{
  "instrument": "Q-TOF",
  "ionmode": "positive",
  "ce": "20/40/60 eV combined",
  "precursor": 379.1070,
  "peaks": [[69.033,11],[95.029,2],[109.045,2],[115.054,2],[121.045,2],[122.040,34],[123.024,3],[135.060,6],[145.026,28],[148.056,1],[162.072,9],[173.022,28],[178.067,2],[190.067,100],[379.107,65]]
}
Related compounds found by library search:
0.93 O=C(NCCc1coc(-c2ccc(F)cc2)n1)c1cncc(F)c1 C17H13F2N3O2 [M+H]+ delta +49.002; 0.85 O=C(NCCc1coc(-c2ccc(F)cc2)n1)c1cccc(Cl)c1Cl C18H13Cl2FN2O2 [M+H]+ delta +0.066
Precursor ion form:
[M+H]+
Formulas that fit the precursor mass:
C19H14F4N2O2 (+1.5 ppm), C10H21Cl2FN6O4 (+3.1 ppm), C8H18Cl2F2N10O (-3.4 ppm); 155 CHNOPSFCl formulas within 10 ppm
Give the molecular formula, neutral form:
C19H14F4N2O2
Peaks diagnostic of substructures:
109.045 = fluorobenzyl
Please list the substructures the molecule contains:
amide; benzene ring; trifluoromethyl; aryl fluoride
Inferred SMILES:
O=C(NCCc1coc(-c2ccc(F)cc2)n1)c1ccc(C(F)(F)F)cc1
